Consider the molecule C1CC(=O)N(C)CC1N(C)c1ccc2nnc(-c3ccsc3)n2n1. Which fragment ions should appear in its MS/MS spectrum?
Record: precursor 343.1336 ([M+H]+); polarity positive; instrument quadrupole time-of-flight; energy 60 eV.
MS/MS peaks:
strong, >30% | 98.0605; 110.0059; 203.0390
medium, 5-30% | 70.0657; 79.0290; 82.0648; 84.0812; 96.0030; 98.0058; 112.0760; 118.0527; 124.0091; 125.0168; 131.0611; 147.0142; 174.0249; 201.0229; 202.0306; 230.0508; 232.0663
Collision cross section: 174.9
